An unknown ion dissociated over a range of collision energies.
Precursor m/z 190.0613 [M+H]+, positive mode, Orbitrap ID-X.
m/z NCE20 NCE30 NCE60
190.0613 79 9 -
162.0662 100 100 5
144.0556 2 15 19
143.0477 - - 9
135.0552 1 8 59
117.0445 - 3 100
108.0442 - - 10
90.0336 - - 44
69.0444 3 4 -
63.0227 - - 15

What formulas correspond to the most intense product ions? 162.0662 C8H8N3O+; 144.0556 C8H6N3+; 90.0336 C6H4N+; 63.0227 C5H3+. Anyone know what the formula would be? C9H7N3O2. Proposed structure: C(=O)(O)c1cccc(-n2cccn2)n1.
